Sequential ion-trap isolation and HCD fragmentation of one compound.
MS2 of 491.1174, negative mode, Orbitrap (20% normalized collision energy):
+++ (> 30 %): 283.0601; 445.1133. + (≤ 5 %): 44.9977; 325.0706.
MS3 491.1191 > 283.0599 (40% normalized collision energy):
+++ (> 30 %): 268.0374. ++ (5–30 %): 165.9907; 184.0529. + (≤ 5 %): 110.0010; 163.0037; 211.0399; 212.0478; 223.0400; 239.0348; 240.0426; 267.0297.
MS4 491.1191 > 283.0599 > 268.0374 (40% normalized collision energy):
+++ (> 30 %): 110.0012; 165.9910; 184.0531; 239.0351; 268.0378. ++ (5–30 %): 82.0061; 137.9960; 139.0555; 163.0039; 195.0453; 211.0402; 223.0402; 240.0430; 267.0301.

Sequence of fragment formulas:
C23H23O12- -(C7H12O7)-> C16H11O5- -(CH3)-> C15H8O5-
Anyone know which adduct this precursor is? [M+HCOO]-. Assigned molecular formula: C22H22O10. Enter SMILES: COc1c(OC2OC(CO)C(O)C(O)C2O)cc2oc(-c3ccccc3)cc(=O)c2c1O. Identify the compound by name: Oroxylin 7-O-glucoside.
